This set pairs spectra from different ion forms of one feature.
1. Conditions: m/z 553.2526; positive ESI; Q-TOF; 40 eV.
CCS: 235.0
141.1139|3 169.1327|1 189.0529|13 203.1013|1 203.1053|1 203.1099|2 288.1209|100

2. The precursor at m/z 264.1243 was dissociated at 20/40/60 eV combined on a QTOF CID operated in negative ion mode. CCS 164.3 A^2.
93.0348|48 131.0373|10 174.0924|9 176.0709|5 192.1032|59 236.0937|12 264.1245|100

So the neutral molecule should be 265.1317 from 553.2526 as [2M+Na]+, 265.1316 from 264.1243 as [M-H]-.
- Which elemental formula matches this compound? C14H19NO4
- What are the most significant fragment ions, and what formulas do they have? from the [M-H]- precursor, 236.0937 C12H14NO4-; 192.1032 C11H14NO2-; 174.0924 C11H12NO-; 131.0373 C8H5NO-; 93.0348 C6H5O-
- Which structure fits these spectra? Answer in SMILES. C(C)Oc1ccccc1C(=O)NC(C(=O)O)C(C)C
